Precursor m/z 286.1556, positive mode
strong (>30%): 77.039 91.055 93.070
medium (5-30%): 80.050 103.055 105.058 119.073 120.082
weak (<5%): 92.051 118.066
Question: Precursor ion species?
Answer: [M+H]+
Question: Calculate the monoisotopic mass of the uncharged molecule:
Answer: 285.1477
Question: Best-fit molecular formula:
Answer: C16H19N3O2
Question: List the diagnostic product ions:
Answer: 91.055 = benzyl/tropylium, 77.039 = phenyl
Question: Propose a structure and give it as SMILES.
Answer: CCNC(=O)NCc1ccc(Cn2ccccc2=O)cc1
Question: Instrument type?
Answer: Bruker timsTOF Pro 2
Question: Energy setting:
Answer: 60 eV
Question: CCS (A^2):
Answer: 162.1
